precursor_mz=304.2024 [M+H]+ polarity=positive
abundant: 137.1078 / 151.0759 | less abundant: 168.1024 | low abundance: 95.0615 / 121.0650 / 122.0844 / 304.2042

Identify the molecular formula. C17H25N3O2
Report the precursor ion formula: C17H26N3O2+
Assign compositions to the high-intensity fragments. 168.1024 C9H14NO2+, 151.0759 C9H11O2+, 137.1078 C8H13N2+
Tentative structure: COc1ccc(OC)c(CNCc2c[nH]nc2C(C)(C)C)c1
MS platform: Bruker timsTOF Pro 2
Energy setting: 20 eV
Collision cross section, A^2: 177.1
